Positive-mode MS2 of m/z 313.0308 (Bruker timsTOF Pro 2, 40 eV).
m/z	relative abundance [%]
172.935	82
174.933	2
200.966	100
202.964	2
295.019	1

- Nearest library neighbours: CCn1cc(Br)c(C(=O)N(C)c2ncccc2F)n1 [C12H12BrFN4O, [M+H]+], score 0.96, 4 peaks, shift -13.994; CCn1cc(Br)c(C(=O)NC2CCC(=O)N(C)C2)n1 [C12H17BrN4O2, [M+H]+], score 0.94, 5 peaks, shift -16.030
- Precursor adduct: [M+H]+
- Which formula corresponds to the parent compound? C11H13BrN4O2
- Fragment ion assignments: 200.966 C6H6BrN2O+; 172.935 C4H2BrN2O+
- Lost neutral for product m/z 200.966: C5H8N2O
- Double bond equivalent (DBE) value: 7
- Structural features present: amide; pyrazole; aryl bromide
- Give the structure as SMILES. CCc1cnc(NC(=O)c2nn(CC)cc2Br)o1
